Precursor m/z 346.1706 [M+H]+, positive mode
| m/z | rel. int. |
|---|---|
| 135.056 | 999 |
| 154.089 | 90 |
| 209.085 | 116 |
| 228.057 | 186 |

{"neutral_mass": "345.1623", "candidate_formulas": "C17H23N5OS (+2.9 ppm), C16H27NO5S (+6.7 ppm), C21H25ClFN (-7.6 ppm), C9H22ClF2N9O (+8.5 ppm), C17H20FN5O2 (+9.3 ppm); 46 CHNOPSFCl formulas within 10 ppm", "formula": "C17H23N5OS", "fragments": "209.085 C9H13N4S+, 135.056 C7H7N2O+", "rdbe": "9", "smiles": "CCc1nc(CN2CCN(C(=O)Nc3ccncc3C)CC2)cs1", "instrument": "Bruker timsTOF Pro 2", "collision_energy": "60 eV", "ccs": "219.4"}
